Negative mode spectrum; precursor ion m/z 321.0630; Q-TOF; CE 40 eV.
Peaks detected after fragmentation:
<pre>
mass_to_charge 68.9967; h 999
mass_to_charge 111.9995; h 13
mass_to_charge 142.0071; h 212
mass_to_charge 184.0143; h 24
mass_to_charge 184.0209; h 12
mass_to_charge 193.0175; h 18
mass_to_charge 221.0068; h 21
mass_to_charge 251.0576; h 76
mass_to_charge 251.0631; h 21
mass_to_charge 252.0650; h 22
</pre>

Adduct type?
[M-H]-
Formulas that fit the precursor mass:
C13H14ClF3N2O2 (+2.1 ppm), C9H21ClFN2O3PS (+6.1 ppm), C12H16ClFN2O5 (-9.0 ppm); 83 CHNOPSFCl formulas within 10 ppm
Neutral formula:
C13H14ClF3N2O2
Please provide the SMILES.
COc1ncc(C(=O)NC(C)(C2CC2)C(F)(F)F)cc1Cl
